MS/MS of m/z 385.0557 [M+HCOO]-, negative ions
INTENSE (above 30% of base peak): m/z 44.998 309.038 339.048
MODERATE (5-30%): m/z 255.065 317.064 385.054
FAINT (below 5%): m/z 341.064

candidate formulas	C9H18ClFO10 (+0.7 ppm), C10H13F5O7 (-1.9 ppm), C18H12O7 (-2.4 ppm), C8H16ClF3N4O3S (-2.6 ppm), C13H9N8O2P (-3.3 ppm); 63 CHNOPSFCl formulas within 5 ppm
formula	C18H12O7
fragments	341.064 C18H13O7-, 339.048 C18H11O7-, 317.064 C16H13O7-, 309.038 C17H9O6-, 255.065 C15H11O4-, 44.998 CHO2-
rdbe	13
class	1-benzopyrans
smiles	COc1c2c(cc3oc4cccc(O)c4c(=O)c13)OC1OC=CC21O
name	Austocystin I
instrument	Orbitrap ID-X
collision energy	NCE 20%
